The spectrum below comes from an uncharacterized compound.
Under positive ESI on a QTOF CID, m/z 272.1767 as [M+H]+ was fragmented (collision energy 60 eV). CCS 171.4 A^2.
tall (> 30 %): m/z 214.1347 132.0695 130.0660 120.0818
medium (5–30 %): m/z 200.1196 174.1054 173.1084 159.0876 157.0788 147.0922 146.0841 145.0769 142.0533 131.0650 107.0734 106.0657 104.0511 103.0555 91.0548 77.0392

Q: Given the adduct [M+H]+, what is the neutral mass? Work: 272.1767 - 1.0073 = 271.1694 Da.
Exam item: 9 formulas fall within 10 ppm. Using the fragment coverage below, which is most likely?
C13H22FN3O2 -0.7 ppm, 33%
C14H26NO2P -2.6 ppm, 54%
C16H21N3O +3.5 ppm, 91%
C13H25N3OS -8.9 ppm, 29%
C9H18FN9 +9.2 ppm, 79%
m/z 174.1054: C10H12N3+ (C16H21N3O); unassigned (C9H18FN9).
Going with C16H21N3O here - most fragments fit it, +3.5 ppm off, RDBE 8.
Explaining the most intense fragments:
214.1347 C13H16N3+, loss of C3H6O
174.1054 C10H12N3+, loss of C6H10O
107.0734 C7H9N+, loss of C9H13N2O
106.0657 C7H8N+, loss of C9H14N2O
91.0548 C7H7+, loss of C9H15N3O
Match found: C16H21N3O / CC(=O)Nc1cc(C(C)(C)C)nn1-c1cccc(C)c1
